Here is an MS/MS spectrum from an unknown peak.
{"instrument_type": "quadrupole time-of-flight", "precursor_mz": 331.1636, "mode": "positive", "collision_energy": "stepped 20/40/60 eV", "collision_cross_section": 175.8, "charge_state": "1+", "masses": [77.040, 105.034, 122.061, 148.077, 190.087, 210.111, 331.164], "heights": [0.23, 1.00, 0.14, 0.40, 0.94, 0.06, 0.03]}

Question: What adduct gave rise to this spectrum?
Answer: [M+H]+
Question: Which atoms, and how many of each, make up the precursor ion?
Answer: C16H22F3N2O2+
Question: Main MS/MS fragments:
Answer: 210.111 C9H15F3NO+; 190.087 C11H12NO2+
Question: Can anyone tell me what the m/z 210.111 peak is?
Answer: C9H15F3NO+
Question: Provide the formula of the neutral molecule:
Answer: C16H21F3N2O2
Question: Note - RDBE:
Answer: 6
Question: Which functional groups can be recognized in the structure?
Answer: amide; benzene ring; trifluoromethyl
Question: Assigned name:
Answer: 3-(phenylformamido)-N-propyl-N-(2,2,2-trifluoroethyl)butanamide
Question: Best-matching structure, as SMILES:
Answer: CCCN(CC(F)(F)F)C(=O)CC(C)NC(=O)c1ccccc1
